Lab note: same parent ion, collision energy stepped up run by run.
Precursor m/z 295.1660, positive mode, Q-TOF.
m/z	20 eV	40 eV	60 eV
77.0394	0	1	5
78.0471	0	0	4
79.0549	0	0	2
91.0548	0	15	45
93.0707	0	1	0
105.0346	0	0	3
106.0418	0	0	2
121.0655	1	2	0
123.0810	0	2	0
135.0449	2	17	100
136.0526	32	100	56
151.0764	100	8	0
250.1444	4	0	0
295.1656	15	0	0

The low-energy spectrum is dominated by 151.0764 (C9H11O2+), the high-energy spectrum by 135.0449 (C8H7O2+).
Q: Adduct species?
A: [M+H]+
Q: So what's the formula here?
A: C15H22N2O4
Q: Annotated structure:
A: O(C)c1cccc(CN2CCOC(C)C2C(N)=O)c1OC
